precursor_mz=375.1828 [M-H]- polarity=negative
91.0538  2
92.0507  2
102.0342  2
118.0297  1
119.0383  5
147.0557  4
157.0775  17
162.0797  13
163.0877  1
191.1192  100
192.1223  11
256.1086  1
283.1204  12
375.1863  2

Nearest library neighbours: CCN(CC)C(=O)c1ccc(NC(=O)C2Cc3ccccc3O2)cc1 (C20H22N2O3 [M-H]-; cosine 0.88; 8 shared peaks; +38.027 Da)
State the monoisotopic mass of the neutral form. 376.1899
Best-fit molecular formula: C22H24N4O2
Formula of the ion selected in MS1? C22H23N4O2-
Which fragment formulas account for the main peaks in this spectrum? 191.1192 C11H15N2O-; 162.0797 C9H10N2O-; 157.0775 C10H9N2-
Structure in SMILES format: C(c1ccccc1)n1cc(C(=O)Nc2ccc(C(=O)N(CC)CC)cc2)cn1
Which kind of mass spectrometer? Bruker timsTOF Pro 2
CE: 40 eV
CCS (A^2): 210.5
